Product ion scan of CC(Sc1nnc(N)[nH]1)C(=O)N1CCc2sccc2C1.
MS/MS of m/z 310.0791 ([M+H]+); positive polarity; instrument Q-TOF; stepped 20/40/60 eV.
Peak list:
[84.056, 8];
[111.027, 12] C6H7S+;
[123.027, 17] C7H7S+;
[138.038, 7] C7H8NS+;
[140.053, 43] C7H10NS+;
[143.039, 100] C4H7N4S+;
[171.034, 74] C5H7N4OS+;
[310.080, 8] C12H16N5OS2+
